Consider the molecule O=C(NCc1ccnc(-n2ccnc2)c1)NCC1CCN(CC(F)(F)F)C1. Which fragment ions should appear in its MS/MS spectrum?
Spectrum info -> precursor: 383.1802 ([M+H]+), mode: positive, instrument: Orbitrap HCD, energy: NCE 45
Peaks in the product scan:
158.0714:2 164.0683:9 166.0840:9 175.0981:12 201.0773:100 209.0900:6
